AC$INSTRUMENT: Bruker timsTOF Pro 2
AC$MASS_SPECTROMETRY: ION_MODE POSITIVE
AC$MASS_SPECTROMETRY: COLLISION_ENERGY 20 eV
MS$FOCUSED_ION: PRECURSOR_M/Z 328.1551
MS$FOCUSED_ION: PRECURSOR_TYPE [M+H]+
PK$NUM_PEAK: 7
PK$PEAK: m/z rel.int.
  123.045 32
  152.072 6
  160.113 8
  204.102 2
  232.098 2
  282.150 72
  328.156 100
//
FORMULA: C19H21NO4
SMILES: Cc1cc(C(=O)N2CCC(C(=O)O)(c3ccccc3)CC2)oc1C
NAME: 1-(4,5-dimethylfuran-2-carbonyl)-4-phenylpiperidine-4-carboxylic acid
